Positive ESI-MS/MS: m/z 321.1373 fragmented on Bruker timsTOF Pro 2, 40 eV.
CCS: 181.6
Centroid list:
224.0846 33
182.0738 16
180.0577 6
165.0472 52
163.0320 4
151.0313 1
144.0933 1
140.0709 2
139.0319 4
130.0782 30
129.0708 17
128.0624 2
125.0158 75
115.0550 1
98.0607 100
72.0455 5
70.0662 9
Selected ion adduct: [M+H]+. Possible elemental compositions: C17H21ClN2O2 (+2.7 ppm), C10H15F3N8O (-6.5 ppm), C10H18ClFN8O (+7.5 ppm); 50 CHNOPSFCl formulas within 10 ppm. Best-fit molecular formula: C17H21ClN2O2. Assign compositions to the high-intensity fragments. 224.0846 C12H15ClNO+, 182.0738 C10H13ClN+, 165.0472 C10H10Cl+, 130.0782 C10H10+, 129.0708 C10H9+, 125.0158 C7H6Cl+, 98.0607 C5H8NO+, 70.0662 C4H8N+. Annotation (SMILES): O=C1CCCC(CC(=O)N2CC(Cc3ccccc3Cl)C2)N1. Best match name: 6-(2-{3-[(2-chlorophenyl)methyl]azetidin-1-yl}-2-oxoethyl)piperidin-2-one.
